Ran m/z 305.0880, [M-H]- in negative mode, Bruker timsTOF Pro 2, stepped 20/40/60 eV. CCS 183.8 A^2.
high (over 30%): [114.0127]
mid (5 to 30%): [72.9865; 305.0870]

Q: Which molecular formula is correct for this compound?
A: C14H15FN4OS
Q: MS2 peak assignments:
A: 114.0127 C3H4N3S-
Q: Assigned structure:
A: Cc1nnc(NC(=O)NC2(c3ccc(F)cc3)CCC2)s1
